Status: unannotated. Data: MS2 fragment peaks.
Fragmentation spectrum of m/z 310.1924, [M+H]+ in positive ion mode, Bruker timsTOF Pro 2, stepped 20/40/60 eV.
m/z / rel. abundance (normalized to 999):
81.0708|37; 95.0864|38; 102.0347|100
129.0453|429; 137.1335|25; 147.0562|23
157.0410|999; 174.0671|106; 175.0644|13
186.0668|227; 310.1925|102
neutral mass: 309.1841
precursor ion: C19H24N3O+
fragments: 186.0668 C10H8N3O+, 157.0410 C9H5N2O+, 129.0453 C8H5N2+
formula: C19H23N3O
rdbe: 10
groups: amide, benzene ring
smiles: CC(C)C1N(C(=O)c2cccc3nccnc23)CC12CCCC2
